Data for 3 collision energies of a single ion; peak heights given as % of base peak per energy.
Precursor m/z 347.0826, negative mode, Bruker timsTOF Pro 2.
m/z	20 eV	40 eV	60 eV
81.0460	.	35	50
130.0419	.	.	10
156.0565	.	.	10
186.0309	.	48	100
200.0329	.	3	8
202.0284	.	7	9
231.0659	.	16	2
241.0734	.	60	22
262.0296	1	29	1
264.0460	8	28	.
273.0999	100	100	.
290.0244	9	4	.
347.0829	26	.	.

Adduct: [M-H]-
Fragments: 264.0460 C11H10N3O3S-; 262.0296 C11H8N3O3S-; 186.0309 C9H4N3O2-
Formula: C15H16N4O4S
Smiles: C=CCNC(=O)CSc1nc2nc(C)cc(C(=O)OC)c2c(=O)[nH]1
